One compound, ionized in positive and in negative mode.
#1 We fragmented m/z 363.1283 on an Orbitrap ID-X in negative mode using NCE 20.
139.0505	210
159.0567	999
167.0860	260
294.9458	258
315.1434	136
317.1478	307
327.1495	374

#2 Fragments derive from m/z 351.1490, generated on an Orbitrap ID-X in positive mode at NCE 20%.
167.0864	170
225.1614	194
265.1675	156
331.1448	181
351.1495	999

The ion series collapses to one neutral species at 328.1589 from 363.1283 as [M+Cl]-; 328.1598 from 351.1490 as [M+Na]+.
Formula: C19H21FN2O2
Fragments: from the [M+Na]+ precursor, 331.1448 C19H20N2NaO2+
Smiles: CC(NC(=O)C(c1ccccc1)c1ccccc1)C(=O)NCCF
